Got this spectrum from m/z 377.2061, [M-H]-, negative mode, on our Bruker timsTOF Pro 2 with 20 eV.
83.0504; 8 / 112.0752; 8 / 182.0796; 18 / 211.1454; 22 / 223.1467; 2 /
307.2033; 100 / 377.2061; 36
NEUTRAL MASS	378.2130
FORMULA	C18H29F3N2O3
FRAGMENTS	307.2033 C17H27N2O3-; 211.1454 C11H19N2O2-; 182.0796 C7H11F3NO-; 112.0752 C6H10NO-; 83.0504 C5H7O-
GROUPS	alcohol; urea; piperidine; trifluoromethyl
NAME	N-{1-oxaspiro[5.5]undecan-4-yl}-3-(2,2,2-trifluoro-1-hydroxyethyl)piperidine-1-carboxamide
SMILES	O=C(NC1CCOC2(CCCCC2)C1)N1CCCC(C(O)C(F)(F)F)C1
